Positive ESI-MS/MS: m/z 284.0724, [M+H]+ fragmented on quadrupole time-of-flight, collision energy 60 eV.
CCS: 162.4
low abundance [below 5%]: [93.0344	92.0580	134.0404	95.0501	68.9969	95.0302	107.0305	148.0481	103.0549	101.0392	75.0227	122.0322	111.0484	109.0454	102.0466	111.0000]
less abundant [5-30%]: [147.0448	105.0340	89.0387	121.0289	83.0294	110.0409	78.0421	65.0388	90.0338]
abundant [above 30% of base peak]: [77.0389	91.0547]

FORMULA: C16H10FNO3
PRECURSOR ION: C16H11FNO3+
DIAGNOSTIC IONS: 77.0389 = phenyl
SMILES: O=c1cc(C(=O)Nc2ccccc2F)oc2ccccc12
